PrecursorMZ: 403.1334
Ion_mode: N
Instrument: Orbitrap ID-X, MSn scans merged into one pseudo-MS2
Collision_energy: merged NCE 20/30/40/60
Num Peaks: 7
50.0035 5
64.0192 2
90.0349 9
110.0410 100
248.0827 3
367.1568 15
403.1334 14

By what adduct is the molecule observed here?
[M+Cl]-
Formula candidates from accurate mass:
C23H28S2 (+2.1 ppm), C20H21FN4O2 (-2.3 ppm), C11H24N6O8 (-4.2 ppm); 40 CHNOPSFCl formulas within 5 ppm
Which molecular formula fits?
C20H21FN4O2
Precursor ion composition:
C20H21ClFN4O2-
rdbe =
12
Structure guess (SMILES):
O=C(Nc1ccc(F)cc1)NC1CCN(C(=O)N2CCc3ccccc32)C1
